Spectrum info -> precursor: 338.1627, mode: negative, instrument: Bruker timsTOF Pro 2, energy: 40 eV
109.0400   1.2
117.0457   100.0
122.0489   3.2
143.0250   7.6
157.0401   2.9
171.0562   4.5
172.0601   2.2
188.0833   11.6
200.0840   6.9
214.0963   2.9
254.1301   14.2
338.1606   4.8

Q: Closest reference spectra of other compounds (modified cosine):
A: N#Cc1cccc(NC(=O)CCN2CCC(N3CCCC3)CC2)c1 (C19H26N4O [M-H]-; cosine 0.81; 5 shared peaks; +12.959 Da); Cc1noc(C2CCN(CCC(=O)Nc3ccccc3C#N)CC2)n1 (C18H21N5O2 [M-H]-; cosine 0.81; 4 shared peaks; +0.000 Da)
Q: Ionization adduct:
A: [M-H]-
Q: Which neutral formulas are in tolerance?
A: C18H21N5O2 (+1.3 ppm), C14H29NO6S (-4.7 ppm), C13H27FN3O4P (-6.9 ppm); 33 CHNOPSFCl formulas within 10 ppm
Q: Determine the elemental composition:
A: C18H21N5O2
Q: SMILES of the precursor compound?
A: N#Cc1ccccc1NC(=O)CCN1CCCC(c2nc(C)no2)C1
